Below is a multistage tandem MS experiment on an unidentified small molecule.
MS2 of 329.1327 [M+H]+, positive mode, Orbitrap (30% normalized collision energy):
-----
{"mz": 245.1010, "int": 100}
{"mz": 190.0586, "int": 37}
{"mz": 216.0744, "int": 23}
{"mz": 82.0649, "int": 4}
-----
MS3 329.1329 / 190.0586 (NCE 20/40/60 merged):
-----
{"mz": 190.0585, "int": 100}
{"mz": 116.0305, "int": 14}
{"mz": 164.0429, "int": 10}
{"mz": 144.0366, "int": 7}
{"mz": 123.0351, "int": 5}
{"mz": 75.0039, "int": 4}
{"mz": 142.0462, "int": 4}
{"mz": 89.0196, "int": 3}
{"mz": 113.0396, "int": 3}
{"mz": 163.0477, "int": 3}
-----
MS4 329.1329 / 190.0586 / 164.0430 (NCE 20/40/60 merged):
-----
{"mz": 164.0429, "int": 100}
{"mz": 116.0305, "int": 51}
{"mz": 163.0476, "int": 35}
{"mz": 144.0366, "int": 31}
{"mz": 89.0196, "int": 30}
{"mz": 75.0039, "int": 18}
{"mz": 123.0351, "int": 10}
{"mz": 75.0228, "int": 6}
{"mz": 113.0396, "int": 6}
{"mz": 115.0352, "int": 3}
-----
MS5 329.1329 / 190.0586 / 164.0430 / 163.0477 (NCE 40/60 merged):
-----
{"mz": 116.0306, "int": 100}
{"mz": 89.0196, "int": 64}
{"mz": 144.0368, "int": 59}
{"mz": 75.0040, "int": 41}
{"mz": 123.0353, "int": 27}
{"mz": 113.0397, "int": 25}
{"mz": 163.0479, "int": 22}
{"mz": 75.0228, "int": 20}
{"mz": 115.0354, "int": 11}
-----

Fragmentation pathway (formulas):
C13H16F3N6O+, minus C6H9N3O gives C7H7F3N3+, minus C2H2 gives C5H5F3N3+
Formula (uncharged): C13H15F3N6O. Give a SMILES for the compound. Cc1nnc(CN2CCN(c3ccc(C(F)(F)F)nn3)CC2)o1.
